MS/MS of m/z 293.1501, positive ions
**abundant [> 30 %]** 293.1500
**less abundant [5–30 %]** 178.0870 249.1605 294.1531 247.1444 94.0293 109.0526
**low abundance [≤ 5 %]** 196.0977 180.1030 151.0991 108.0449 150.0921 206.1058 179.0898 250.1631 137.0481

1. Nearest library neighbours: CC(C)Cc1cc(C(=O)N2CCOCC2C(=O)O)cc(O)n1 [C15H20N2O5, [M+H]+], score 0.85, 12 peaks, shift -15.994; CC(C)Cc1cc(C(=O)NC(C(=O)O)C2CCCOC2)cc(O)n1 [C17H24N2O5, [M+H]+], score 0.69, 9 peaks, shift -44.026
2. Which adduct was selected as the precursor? [M+H]+
3. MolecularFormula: C15H20N2O4
4. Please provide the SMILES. CC(C)Cc1cc(C(=O)N2CCCC2C(=O)O)cc(O)n1
5. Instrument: Bruker timsTOF Pro 2
6. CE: 20/40/60 eV combined
7. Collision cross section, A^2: 173.2
